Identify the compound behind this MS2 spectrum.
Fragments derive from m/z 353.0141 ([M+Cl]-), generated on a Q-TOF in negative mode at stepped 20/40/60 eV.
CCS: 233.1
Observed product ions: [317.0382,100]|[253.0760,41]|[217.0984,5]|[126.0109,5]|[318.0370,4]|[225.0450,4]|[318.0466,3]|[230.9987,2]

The [M+Cl]- assignment implies a neutral mass of 353.0141 - 34.9694 = 318.0447 Da.
formula_candidates=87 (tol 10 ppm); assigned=C12H15ClN2O4S; error=+1.9 ppm; rdbe=6
Sub-formulas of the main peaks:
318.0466 C12H15ClN2O4S-, loss of a chlorine radical (Cl)
317.0382 C12H14ClN2O4S-, loss of hydrogen chloride (ClH)
126.0109 C6H5ClN-, loss of C6H10ClNO4S
Taken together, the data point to 2-chloro-4-(3-hydroxy-3-methylpyrrolidine-1-carbonyl)benzene-1-sulfonamide (C12H15ClN2O4S; CC1(O)CCN(C(=O)c2ccc(S(N)(=O)=O)c(Cl)c2)C1).
